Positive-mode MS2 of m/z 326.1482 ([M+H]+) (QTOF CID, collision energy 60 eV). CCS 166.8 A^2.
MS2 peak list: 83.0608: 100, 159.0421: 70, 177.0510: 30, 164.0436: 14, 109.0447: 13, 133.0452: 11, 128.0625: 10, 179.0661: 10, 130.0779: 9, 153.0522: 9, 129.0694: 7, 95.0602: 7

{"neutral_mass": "325.1402", "precursor_ion": "C16H19F3N3O+", "fragments": "177.0510 C11H7F2+; 159.0421 C8H6F3+; 83.0608 C4H7N2+", "formula": "C16H18F3N3O", "rdbe": "8", "groups": "alcohol; tertiary amine; benzene ring; pyrrolidine; imidazole; trifluoromethyl", "smiles": "C(F)(F)(F)c1cccc(C2CC(O)CN2Cc2cncn2C)c1"}
